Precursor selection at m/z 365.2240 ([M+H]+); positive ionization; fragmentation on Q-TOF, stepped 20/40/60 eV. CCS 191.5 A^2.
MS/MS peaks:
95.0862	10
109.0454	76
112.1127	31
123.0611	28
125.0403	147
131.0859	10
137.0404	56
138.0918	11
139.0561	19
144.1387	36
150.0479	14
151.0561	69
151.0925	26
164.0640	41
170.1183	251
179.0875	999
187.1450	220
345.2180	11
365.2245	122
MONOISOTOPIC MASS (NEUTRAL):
364.2162
Precursor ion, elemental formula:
C20H30FN2O3+
Give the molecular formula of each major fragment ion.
187.1450 C9H19N2O2+; 179.0875 C11H12FO+; 170.1183 C9H16NO2+
Calculated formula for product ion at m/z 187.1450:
C9H19N2O2+
How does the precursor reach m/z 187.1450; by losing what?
C11H11FO
Diagnostic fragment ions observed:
109.0454 = fluorobenzyl
Elemental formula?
C20H29FN2O3
What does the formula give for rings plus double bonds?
7
Which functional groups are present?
methoxy; urea; benzene ring; piperidine; aryl fluoride
Canonical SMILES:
COCC1(C)CCN(C(=O)NC2CC(C)(C)Oc3cc(F)ccc32)CC1
